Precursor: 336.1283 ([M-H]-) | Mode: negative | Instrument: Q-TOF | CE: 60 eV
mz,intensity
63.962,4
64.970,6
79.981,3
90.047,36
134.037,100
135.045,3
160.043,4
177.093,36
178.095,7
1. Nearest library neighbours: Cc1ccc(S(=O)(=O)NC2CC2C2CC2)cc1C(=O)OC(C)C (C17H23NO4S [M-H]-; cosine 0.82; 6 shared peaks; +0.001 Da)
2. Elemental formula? C17H23NO4S
3. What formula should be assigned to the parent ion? C17H22NO4S-
4. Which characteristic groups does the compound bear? ester; sulfonamide; benzene ring
5. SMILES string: Cc1ccc(S(=O)(=O)NCC2C=CCC2)cc1C(=O)OC(C)C
